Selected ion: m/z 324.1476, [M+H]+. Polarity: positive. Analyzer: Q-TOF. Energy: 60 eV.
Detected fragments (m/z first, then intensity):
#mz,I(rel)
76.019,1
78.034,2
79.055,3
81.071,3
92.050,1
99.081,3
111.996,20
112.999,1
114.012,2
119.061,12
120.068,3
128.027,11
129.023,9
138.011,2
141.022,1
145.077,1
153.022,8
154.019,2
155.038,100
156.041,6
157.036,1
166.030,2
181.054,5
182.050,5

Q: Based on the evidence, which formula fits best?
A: C16H22ClN3O2
Q: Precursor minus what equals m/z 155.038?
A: C9H15NO2
Q: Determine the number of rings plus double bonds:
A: 7
Q: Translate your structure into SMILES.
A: CC1OCCCC1C(=O)N1CCN(c2ncccc2Cl)CC1
